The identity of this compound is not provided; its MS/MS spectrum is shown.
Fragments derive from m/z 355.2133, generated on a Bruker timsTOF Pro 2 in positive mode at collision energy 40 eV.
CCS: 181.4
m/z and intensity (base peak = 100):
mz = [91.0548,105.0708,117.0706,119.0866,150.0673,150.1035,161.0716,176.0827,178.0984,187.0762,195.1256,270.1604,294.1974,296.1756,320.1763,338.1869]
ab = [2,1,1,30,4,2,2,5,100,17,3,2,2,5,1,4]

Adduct [M+H]+ -> M = 355.2133 - 1.0073 = 354.2060 Da
Formula: C20H26N4O2, +1.3 ppm, RDBE 10 (one of 39 candidates at 10 ppm).
MS2 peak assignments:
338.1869 C20H24N3O2+, loss of ammonia (H3N)
296.1756 C18H22N3O+, loss of C2H5NO
195.1256 C9H15N4O+, loss of C11H12O
178.0984 C9H12N3O+, loss of C11H15NO
176.0827 C9H10N3O+, loss of C11H17NO
150.0673 C7H8N3O+, loss of C13H19NO
119.0866 C9H11+, loss of C11H16N4O2
Fragmentation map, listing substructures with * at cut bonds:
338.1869 *C(=O)c1c[nH]c(C2CCN(C(=O)CC(C)c3ccccc3C)CC2)n1
195.1256 *N1CCC(c2nc(C(N)=O)c[nH]2)CC1
119.0866 *C(C)c1ccccc1C
Answer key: 2-{1-[3-(2-methylphenyl)butanoyl]piperidin-4-yl}-1H-imidazole-4-carboxamide (C20H26N4O2); SMILES Cc1ccccc1C(C)CC(=O)N1CCC(c2nc(C(N)=O)c[nH]2)CC1
